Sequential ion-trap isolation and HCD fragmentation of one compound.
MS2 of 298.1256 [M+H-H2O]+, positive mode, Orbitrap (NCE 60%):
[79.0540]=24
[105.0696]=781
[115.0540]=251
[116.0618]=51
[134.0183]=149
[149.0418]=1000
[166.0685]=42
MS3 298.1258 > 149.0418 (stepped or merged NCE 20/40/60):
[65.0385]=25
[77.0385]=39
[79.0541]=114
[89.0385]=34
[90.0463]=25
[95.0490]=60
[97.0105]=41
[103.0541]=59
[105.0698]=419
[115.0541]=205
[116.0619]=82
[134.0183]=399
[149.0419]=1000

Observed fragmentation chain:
C18H20NOS+ -(C9H11NO)-> C9H9S+
1. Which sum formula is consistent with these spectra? C18H21NO2S
2. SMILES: Cc1cccc(CC(=O)NCC2(O)CCCc3sccc32)c1
